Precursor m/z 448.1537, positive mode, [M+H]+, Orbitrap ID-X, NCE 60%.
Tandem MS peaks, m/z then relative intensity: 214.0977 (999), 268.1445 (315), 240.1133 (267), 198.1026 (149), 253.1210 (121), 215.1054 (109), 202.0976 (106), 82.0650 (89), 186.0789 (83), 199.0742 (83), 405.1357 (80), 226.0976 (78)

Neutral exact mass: 447.1462
Ion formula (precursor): C24H23ClN5O2+
Q: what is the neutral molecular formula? C24H22ClN5O2
Enter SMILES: COc1ccc(-c2cc(N3CCC(C(=O)Nc4cc(Cl)ccc4C#N)CC3)ncn2)cc1
